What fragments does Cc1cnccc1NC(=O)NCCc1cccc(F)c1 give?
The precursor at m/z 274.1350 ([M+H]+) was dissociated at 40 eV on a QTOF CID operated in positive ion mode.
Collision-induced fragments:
- Strong (30-100%): 109.0764 [C6H9N2+]
- Medium (5-30%): 135.0559 [C7H7N2O+]
- Weak (0-5%): 108.0684 [C6H8N2+],92.0497 [C6H6N+]
Collision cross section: 165.2
